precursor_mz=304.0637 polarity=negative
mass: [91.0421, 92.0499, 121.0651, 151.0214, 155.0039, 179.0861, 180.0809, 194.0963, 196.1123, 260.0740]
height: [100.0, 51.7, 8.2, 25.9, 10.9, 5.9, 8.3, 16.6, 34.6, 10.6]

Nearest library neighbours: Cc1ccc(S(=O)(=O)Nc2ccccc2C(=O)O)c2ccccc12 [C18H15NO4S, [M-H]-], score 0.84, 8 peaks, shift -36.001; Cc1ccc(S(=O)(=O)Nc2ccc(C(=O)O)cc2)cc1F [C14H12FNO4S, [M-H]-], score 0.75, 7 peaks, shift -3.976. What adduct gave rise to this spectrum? [M-H]-. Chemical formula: C15H15NO4S. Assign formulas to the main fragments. 260.0740 C14H14NO2S-, 155.0039 C6H5NO2S-, 151.0214 C8H7OS-, 92.0499 C6H6N-, 91.0421 C6H5N-. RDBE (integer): 9. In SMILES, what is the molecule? Cc1ccc(C)c(S(=O)(=O)Nc2ccccc2C(=O)O)c1. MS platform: Orbitrap ID-X. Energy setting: NCE 60%.
